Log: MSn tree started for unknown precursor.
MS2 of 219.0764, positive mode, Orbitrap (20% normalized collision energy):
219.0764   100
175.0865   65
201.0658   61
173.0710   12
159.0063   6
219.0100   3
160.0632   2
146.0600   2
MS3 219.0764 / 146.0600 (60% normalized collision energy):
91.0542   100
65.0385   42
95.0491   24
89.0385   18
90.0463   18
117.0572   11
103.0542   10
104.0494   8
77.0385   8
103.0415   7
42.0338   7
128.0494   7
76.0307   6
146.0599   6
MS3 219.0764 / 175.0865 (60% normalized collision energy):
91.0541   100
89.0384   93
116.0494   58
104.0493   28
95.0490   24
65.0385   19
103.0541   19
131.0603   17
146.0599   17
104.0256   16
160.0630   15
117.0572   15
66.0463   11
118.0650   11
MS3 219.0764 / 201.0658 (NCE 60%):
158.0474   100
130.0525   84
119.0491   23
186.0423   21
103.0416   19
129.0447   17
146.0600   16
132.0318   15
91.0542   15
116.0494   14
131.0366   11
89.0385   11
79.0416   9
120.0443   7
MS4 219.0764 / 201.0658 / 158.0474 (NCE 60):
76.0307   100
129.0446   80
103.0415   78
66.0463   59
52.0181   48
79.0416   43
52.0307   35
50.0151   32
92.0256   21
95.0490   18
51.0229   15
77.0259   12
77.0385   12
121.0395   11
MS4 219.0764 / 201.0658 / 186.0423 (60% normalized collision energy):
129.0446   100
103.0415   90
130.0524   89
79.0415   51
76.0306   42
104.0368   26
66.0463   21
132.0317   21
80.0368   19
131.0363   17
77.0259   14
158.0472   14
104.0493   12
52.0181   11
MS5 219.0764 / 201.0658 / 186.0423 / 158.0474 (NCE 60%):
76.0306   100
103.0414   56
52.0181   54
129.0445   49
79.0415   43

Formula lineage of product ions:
C11H11N2O3+, minus CO2 gives C10H11N2O+
C11H11N2O3+, minus H2O gives C11H9N2O2+, minus C2H3O gives C9H6N2O+
C11H11N2O3+, minus H2O gives C11H9N2O2+, minus CH3 gives C10H6N2O2+, minus CO gives C9H6N2O+
{"adduct": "[M+H]+", "formula": "C11H10N2O3", "smiles": "Cn1nc(CC(=O)O)c2ccccc2c1=O"}
